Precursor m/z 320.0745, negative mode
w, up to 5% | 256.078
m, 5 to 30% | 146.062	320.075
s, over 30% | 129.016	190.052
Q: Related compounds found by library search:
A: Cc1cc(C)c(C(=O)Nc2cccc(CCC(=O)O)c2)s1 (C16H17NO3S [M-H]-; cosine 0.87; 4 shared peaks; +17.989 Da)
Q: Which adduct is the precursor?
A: [M-H]-
Q: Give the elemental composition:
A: C16H13F2NO4
Q: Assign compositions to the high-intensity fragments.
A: 146.062 C9H8NO-; 129.016 C6H3F2O-
Q: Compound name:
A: 3-{[2-(2,4-difluorophenoxy)ethyl]carbamoyl}benzoic acid
Q: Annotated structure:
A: c1cc(OCCNC(=O)c2cccc(C(=O)O)c2)c(F)cc1F
Q: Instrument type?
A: Bruker timsTOF Pro 2
Q: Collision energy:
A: 20 eV
Q: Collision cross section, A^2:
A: 172.0
